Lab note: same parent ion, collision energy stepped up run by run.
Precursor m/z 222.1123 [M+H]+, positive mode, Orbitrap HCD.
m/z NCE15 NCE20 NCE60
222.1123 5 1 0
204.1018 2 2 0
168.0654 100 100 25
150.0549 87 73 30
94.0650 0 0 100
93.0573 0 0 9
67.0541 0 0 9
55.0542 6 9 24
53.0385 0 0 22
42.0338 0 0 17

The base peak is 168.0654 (C8H10NO3+) when the collision energy is low and 94.0650 (C6H8N+) when it is high.
- What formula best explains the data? C12H15NO3
- Structure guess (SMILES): Cc1cc(C)c(C(=O)O)c(OC2CCC2)n1
